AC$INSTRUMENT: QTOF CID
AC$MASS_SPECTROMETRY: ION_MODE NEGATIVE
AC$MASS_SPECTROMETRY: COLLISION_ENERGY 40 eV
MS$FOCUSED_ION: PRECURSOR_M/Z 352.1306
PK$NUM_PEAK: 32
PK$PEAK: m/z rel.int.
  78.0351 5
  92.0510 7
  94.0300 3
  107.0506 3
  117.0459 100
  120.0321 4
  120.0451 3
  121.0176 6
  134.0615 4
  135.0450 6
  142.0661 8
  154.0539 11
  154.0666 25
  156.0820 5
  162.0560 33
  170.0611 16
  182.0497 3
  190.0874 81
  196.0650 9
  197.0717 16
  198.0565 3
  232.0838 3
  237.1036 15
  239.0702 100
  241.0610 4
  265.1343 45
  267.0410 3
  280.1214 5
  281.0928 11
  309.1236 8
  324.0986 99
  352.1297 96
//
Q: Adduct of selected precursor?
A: [M-H]-
Q: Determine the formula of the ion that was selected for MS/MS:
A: C19H18N3O4-
Q: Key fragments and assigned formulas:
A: 324.0986 C17H14N3O4-, 267.0410 C14H7N2O4-, 241.0610 C13H9N2O3-, 197.0717 C12H9N2O-, 196.0650 C12H8N2O-, 182.0497 C11H6N2O-, 92.0510 C6H6N-, 78.0351 C5H4N-
Q: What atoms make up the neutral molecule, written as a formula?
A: C19H19N3O4
Q: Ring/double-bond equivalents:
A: 12
Q: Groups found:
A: amide; benzene ring; furan; pyrimidine
Q: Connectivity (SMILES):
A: Cc1oc2[nH]c(=O)n(-c3ccccc3)c(=O)c2c1C(=O)NCC1CCC1
